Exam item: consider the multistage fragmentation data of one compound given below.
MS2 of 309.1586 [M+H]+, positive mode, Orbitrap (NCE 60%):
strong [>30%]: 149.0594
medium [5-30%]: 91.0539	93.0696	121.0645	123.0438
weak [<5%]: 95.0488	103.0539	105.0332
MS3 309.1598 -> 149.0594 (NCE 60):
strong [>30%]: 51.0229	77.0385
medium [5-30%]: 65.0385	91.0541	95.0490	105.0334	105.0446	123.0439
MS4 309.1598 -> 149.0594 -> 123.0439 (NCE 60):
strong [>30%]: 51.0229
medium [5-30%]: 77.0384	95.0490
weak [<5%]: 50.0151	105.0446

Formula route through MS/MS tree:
C19H21N2O2+ -(C10H12N2)-> C9H9O2+ -(C2H2)-> C7H7O2+
{"formula": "C19H20N2O2", "smiles": "c1ccc2c(CCNCc3ccc4c(c3)OCCO4)c[nH]c2c1"}
